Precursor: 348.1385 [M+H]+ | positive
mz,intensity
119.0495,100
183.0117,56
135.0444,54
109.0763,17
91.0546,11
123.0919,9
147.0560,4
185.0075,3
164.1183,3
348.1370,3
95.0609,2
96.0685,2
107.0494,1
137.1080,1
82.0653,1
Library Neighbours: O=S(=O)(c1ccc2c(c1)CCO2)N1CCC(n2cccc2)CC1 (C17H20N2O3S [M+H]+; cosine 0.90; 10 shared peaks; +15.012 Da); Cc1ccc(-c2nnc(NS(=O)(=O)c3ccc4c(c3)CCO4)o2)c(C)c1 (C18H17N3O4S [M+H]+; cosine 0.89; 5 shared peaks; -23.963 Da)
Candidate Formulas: C17H21N3O3S (+2.5 ppm), C9H25N5O5S2 (+4.4 ppm), C22H21NOS (-9.1 ppm), C14H23ClFN5S (-9.9 ppm); 73 CHNOPSFCl formulas within 10 ppm
Formula: C17H21N3O3S
Fragments: 183.0117 C8H7O3S+; 123.0919 C7H11N2+; 119.0495 C8H7O+; 109.0763 C6H9N2+; 91.0546 C7H7+
Groups: sulfonamide, benzene ring, piperidine, pyrazole
Smiles: C1CN(S(=O)(=O)c2ccc3c(c2)CCO3)CCC1c1ccnn1C
Instrument: Bruker timsTOF Pro 2
Collision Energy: 40 eV
Ccs: 187.7
